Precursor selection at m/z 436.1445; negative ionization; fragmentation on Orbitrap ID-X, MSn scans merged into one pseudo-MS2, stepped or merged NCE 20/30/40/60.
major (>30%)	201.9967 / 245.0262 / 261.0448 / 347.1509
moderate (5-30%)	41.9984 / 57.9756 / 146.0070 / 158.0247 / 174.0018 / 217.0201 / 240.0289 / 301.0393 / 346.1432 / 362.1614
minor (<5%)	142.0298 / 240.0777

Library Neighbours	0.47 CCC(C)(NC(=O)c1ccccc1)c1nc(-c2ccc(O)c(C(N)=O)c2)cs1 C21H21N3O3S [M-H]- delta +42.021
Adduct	[M-H]-
Candidate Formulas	C22H23N5O3S (-0.9 ppm), C22H29ClNO4P (-1.1 ppm), C15H28F4N3O3PS (-1.7 ppm), C12H29FN5O7PS (+1.9 ppm), C17H26F2N3O6P (-2.2 ppm); 96 CHNOPSFCl formulas within 5 ppm
Formula	C22H23N5O3S
Fragments	301.0393 C13H9N4O3S-; 261.0448 C11H9N4O2S-; 146.0070 C8H4NS-; 57.9756 CNS-; 41.9984 CNO-
Diagnostic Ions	41.9984 = cyanate
Smiles	COc1cccc2cc(-c3nnc(SCC(=O)Nc4ccccc4C(C)C)n3N)oc12
